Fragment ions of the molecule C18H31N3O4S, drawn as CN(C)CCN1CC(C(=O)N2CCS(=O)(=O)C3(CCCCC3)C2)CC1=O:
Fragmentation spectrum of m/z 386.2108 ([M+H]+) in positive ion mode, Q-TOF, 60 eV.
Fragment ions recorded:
110.061 100
82.066 22
341.154 11
95.086 6
138.056 3
216.106 3
CCS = 189.8
